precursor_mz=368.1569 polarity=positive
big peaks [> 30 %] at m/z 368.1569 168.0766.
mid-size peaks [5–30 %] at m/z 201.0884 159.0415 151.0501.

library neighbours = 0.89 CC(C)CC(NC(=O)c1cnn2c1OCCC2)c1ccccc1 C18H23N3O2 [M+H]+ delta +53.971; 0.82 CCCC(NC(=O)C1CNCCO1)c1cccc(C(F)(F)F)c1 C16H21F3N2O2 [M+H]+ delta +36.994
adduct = [M+H]+
candidate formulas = C12H22FN5O7 (-1.9 ppm), C8H18F5N9O2 (-2.0 ppm), C18H20F3N3O2 (-3.1 ppm), C13H26FN5O2S2 (-4.3 ppm), C16H28ClFNO3P (+4.6 ppm); 41 CHNOPSFCl formulas within 5 ppm
formula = C18H20F3N3O2
fragments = 201.0884 C11H12F3+, 168.0766 C7H10N3O2+, 159.0415 C8H6F3+, 151.0501 C7H7N2O2+
smiles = C1CCOc2c(C(=O)NC(c3cccc(C(F)(F)F)c3)C(C)C)cnn21
instrument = Orbitrap ID-X
collision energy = 20% (normalized)
